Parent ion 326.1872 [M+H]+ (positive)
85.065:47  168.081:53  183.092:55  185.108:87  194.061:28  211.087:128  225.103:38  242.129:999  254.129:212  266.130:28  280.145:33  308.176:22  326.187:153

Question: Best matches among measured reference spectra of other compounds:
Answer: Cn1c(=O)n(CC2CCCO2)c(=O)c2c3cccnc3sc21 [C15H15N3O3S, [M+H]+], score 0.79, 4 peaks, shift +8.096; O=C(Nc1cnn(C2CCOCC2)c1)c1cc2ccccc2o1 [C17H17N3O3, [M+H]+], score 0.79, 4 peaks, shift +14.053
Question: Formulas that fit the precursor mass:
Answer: C13H29Cl2N5 (-0.2 ppm), C19H23N3O2 (+2.8 ppm), C14H29FNO4P (-5.8 ppm), C16H24F5N (-9.1 ppm), C13H28ClN3O4 (+9.5 ppm); 27 CHNOPSFCl formulas within 10 ppm
Question: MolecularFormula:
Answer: C19H23N3O2
Question: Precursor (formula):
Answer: C19H24N3O2+
Question: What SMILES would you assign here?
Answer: CNC(=O)c1ccc(-c2ccc(NCC3CCCO3)nc2)cc1C
Question: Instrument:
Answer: Bruker timsTOF Pro 2
Question: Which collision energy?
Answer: 40 eV
Question: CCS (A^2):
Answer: 190.0
